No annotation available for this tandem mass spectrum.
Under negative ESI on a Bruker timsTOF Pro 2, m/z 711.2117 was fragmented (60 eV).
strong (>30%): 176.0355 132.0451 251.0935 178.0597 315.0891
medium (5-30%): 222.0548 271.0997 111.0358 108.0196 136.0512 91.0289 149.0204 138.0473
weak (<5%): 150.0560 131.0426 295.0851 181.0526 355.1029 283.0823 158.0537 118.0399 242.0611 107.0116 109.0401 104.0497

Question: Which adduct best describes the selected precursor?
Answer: [2M-H]-
Question: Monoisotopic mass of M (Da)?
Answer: 356.1096
Question: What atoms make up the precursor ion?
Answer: C30H29F6N8O6-
Question: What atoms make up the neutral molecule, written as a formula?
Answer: C15H15F3N4O3
Question: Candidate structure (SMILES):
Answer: CCn1ncc(NC(=O)NCc2cccc(C(=O)O)c2)c1C(F)(F)F
Question: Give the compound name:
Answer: 3-[({[1-ethyl-5-(trifluoromethyl)-1H-pyrazol-4-yl]carbamoyl}amino)methyl]benzoic acid
